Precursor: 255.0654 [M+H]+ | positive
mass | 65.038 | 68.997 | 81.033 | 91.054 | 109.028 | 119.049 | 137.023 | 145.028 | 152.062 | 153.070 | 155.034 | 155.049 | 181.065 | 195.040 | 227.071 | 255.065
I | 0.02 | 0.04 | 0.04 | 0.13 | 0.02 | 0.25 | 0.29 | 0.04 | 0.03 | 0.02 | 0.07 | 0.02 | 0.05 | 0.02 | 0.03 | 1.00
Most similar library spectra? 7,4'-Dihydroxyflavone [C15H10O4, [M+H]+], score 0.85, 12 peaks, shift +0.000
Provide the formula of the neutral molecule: C15H10O4
Formula, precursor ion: C15H11O4+
For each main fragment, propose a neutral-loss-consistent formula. 145.028 C9H5O2+, 119.049 C8H7O+
Class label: Phenylpropanoids and polyketides > Flavonoids > Flavones
Detected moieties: phenol; benzene ring
Translate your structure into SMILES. O=c1cc(-c2ccc(O)cc2)oc2cccc(O)c12
Compound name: 4',5-Dihydroxyflavone
Which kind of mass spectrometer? Orbitrap ID-X
Collision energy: NCE 20/60 merged
